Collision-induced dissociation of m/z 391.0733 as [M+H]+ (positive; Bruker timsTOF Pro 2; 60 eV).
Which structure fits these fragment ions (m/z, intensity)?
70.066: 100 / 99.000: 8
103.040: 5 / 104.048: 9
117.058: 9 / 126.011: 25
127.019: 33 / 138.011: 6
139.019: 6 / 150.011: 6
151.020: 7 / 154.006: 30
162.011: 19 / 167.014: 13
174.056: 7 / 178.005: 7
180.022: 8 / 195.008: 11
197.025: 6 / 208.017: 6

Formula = C15H19ClN2O6S
Smiles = COC(C)(C(=O)O)C(=O)Nc1ccc(Cl)c(S(=O)(=O)N2CCCC2)c1
Name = 2-{[4-chloro-3-(pyrrolidine-1-sulfonyl)phenyl]carbamoyl}-2-methoxy-2-methylacetic acid
